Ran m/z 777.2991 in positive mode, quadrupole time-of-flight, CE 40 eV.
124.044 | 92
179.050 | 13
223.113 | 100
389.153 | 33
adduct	[2M+H]+
formula	C20H24N2O4S
smiles	CC1Cc2cc(-c3ccc(CNC(=O)NCCS(C)(=O)=O)cc3)ccc2O1
